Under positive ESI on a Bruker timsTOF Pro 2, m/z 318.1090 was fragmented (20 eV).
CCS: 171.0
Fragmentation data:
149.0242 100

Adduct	[M+H]+
Neutral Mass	317.1012
Precursor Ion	C15H16N3O5+
Fragments	149.0242 C8H5O3+
Formula	C15H15N3O5
Rdbe	10
Groups	amide; benzene ring; morpholine
Smiles	Cc1nnc(C2COCCN2C(=O)c2ccc3c(c2)OCO3)o1
